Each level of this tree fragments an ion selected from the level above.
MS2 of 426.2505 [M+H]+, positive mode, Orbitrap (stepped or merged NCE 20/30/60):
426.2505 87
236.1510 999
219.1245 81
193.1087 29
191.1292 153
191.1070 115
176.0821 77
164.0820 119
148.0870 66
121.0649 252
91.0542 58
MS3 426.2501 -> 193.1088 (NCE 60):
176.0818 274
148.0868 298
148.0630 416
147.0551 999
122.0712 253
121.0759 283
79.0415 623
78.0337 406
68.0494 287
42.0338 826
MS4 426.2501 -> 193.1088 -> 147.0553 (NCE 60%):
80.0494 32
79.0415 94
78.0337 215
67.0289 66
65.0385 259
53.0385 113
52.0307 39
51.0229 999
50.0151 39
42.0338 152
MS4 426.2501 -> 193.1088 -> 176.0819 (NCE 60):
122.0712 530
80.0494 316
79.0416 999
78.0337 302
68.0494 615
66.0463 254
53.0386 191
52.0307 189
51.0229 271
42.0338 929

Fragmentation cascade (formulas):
C23H32N5O3+ -(C14H19NO2)-> C9H13N4O+ -(CH6N2)-> C8H7N2O+
C23H32N5O3+ -(C14H19NO2)-> C9H13N4O+ -(H3N)-> C9H10N3O+
1. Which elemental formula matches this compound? C23H31N5O3
2. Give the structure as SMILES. COc1ccccc1CC(C)CC(=O)N1CCN(c2nnc(C)c(C)c2C(N)=O)CC1
